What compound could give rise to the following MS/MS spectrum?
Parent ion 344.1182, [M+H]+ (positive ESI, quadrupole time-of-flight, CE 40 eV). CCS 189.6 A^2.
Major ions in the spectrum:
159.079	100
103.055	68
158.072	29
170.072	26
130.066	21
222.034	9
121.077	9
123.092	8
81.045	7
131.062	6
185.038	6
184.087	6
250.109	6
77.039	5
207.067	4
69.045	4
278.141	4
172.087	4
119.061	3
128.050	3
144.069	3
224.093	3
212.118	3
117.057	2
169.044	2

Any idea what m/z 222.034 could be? C9H8N3O2S+. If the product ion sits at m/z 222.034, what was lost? C7H10N2. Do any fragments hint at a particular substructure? 77.039 = phenyl. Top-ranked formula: C16H17N5O2S. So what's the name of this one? 1-cyclobutyl-N-(3-phenyl-1H-pyrazol-5-yl)-1H-pyrazole-4-sulfonamide. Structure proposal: O=S(=O)(Nc1cc(-c2ccccc2)n[nH]1)c1cnn(C2CCC2)c1.
